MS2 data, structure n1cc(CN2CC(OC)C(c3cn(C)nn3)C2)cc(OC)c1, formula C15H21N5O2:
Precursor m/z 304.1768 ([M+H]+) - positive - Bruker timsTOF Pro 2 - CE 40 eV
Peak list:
strong, above 30% of base peak: 122.061 [C7H8NO+]	124.076 [C7H10NO+]. medium, 5-30%: 78.035 [C5H4N+]	80.050 [C5H6N+]	92.050 [C6H6N+]	94.066 [C6H8N+]	106.029 [C6H4NO+]	107.037	107.061 [C6H7N2+]	109.053	111.068	121.077 [C7H9N2+]. weak, below 5%: 65.040 [C5H5+]	79.042 [C5H5N+]	96.082 [C6H10N+]	126.092.
Ion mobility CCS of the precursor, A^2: 174.8
